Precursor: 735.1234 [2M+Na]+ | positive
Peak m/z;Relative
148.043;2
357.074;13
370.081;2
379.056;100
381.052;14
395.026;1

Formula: C15H17FN2O3S2. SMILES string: NS(=O)(=O)CC1CCCN(C(=O)c2cc3c(F)cccc3s2)C1. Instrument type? Bruker timsTOF Pro 2. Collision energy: 40 eV. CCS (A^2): 251.0.
